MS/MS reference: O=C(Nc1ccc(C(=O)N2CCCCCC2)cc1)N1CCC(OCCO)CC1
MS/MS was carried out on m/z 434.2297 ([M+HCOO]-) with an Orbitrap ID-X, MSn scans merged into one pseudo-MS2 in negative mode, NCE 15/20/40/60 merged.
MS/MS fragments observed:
  41.9984 12 CNO-
  44.9979 8
  59.0138 20 C2H3O2-
  61.0294 6 C2H5O2-
  92.0507 5 C6H6N-
  217.1349 40 C13H17N2O-
  243.1141 9 C14H15N2O2-
  326.1875 6 C19H24N3O2-
  388.2241 100 C21H30N3O4-
